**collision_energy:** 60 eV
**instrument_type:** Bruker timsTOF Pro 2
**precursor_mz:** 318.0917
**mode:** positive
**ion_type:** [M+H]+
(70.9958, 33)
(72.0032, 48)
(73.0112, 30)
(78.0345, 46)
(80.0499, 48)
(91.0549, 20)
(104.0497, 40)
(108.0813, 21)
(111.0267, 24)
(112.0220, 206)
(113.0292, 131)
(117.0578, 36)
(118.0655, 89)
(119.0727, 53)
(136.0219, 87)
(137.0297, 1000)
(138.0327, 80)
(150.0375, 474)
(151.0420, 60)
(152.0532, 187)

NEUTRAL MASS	317.0834
PRECURSOR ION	C15H16N3O3S+
FRAGMENTS	152.0532 C8H10NS+; 150.0375 C8H8NS+; 137.0297 C7H7NS+; 113.0292 C5H7NS+; 112.0220 C5H6NS+
FORMULA	C15H15N3O3S
RDBE	10
GROUPS	carboxylic acid, amide, pyridine, thiazole
SMILES	c1sc(C(NC(=O)c2cccc(C(=O)O)n2)C2CC2)nc1C
